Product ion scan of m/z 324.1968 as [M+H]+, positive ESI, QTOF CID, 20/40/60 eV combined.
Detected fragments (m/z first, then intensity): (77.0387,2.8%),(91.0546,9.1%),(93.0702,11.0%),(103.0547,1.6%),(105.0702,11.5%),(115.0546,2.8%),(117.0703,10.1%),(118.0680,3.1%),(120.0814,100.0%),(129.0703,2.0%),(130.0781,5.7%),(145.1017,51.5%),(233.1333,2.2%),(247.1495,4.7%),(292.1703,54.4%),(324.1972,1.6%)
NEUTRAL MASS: 323.1885
PRECURSOR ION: C21H26NO2+
FRAGMENTS: 292.1703 C20H22NO+; 145.1017 C11H13+; 120.0814 C8H10N+
NEUTRAL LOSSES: CH4O (methanol) to 292.1703
DIAGNOSTIC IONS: 91.0546 = benzyl/tropylium, 77.0387 = phenyl
FORMULA: C21H25NO2
RDBE: 10
GROUPS: amide; methoxy; benzene ring
NAME: N-{[2-(methoxymethyl)phenyl]methyl}-2-(5,6,7,8-tetrahydronaphthalen-2-yl)acetamide
SMILES: COCc1ccccc1CNC(=O)Cc1ccc2c(c1)CCCC2
